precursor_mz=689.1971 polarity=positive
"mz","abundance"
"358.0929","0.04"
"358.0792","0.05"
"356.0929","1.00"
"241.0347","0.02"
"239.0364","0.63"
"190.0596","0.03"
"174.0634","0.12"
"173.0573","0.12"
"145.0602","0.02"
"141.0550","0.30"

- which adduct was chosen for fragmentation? [2M+Na]+
- Exact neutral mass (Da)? 333.1035
- Formula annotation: C17H19NO4S
- Precursor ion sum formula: C34H38N2NaO8S2+
- Structure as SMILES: c1(OC)cc(C)c(OC)cc1S(=O)(=O)N1CCc2ccccc21
- MS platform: Bruker timsTOF Pro 2
- Collision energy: 60 eV
- Collision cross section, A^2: 253.2
